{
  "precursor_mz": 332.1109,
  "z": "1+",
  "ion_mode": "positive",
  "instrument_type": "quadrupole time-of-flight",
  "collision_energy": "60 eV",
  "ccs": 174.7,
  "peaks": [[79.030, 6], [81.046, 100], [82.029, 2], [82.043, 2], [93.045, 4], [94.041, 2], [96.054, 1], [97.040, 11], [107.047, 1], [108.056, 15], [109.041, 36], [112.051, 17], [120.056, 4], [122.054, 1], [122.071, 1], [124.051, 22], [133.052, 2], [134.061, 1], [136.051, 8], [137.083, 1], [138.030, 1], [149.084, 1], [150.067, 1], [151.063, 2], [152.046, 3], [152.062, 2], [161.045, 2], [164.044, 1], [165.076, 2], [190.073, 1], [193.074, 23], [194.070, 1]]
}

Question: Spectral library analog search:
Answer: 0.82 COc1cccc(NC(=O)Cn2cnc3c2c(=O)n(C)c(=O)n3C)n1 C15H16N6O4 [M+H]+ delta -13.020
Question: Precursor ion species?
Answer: [M+H]+
Question: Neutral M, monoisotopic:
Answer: 331.1029
Question: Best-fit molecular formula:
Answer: C13H13N7O4
Question: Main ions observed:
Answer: 193.074 C8H9N4O2+, 136.051 C6H6N3O+, 124.051 C5H6N3O+, 112.051 C4H6N3O+, 108.056 C5H6N3+, 97.040 C4H5N2O+, 81.046 C4H5N2+, 79.030 C4H3N2+
Question: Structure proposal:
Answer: c1cc(O)nnc1NC(=O)Cn1cnc2c1c(=O)n(C)c(=O)n2C
